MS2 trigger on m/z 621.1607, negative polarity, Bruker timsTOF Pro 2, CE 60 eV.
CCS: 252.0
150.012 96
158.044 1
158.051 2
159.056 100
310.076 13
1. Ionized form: [2M-H]-
2. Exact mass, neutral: 311.0841
3. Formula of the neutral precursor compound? C15H13N5OS
4. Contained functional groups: benzene ring; thiophene; imidazole; pyrimidine
5. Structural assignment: CC(Nc1ncnc2sccc12)c1ccc2[nH]c(=O)[nH]c2c1
6. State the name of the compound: 5-[1-({thieno[2,3-d]pyrimidin-4-yl}amino)ethyl]-2,3-dihydro-1H-1,3-benzodiazol-2-one
